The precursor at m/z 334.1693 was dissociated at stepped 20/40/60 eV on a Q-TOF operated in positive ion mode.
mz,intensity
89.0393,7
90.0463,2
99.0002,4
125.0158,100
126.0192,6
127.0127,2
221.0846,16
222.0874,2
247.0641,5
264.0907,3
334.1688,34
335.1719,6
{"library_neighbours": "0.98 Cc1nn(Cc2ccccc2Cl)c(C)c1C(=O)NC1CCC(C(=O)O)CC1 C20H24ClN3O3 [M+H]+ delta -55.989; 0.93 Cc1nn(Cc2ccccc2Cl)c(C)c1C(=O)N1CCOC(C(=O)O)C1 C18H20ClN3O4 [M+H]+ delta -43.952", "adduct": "[M+H]+", "formula": "C18H24ClN3O", "precursor_ion": "C18H25ClN3O+", "groups": "amide, benzene ring, pyrazole, aryl chloride", "smiles": "CCC(CC)NC(=O)c1c(C)nn(Cc2ccccc2Cl)c1C"}
